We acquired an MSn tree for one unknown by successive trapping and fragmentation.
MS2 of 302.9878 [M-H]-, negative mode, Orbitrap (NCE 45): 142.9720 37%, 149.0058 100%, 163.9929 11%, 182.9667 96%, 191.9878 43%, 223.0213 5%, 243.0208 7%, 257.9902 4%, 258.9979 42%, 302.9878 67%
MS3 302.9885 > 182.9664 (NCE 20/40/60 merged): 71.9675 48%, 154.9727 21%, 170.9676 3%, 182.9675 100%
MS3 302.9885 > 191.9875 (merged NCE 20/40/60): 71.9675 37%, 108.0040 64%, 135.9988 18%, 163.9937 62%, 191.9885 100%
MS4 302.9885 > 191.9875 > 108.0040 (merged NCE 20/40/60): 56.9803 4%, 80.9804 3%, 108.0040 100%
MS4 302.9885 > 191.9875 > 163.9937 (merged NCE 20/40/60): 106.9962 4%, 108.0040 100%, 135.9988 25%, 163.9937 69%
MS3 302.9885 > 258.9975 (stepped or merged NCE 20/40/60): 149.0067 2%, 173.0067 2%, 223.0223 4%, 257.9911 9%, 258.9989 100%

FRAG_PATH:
C15H8ClO3S- -(C6H4Cl)-> C9H4O3S- -(C3O3)-> C6H4S-
C15H8ClO3S- -(C6H4Cl)-> C9H4O3S- -(CO)-> C8H4O2S-
C15H8ClO3S- -(CO2)-> C14H8ClOS-
{"formula": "C15H9ClO3S", "name": "3-[(4-chlorophenyl)sulfanyl]-4-hydroxy-2H-chromen-2-one", "smiles": "O=c1oc2ccccc2c(O)c1Sc1ccc(Cl)cc1"}
